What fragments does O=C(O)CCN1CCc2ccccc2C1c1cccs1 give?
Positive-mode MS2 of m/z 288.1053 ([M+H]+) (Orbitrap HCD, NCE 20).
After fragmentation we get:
288.1049 = 1.00, 199.0572 = 0.50, 204.1015 = 0.23, 144.0804 = 0.13, 228.0838 = 0.08, 186.0910 = 0.06, 102.0546 = 0.05, 165.0697 = 0.03, 90.0546 = 0.03, 97.0104 = 0.02, 201.0729 = 0.02
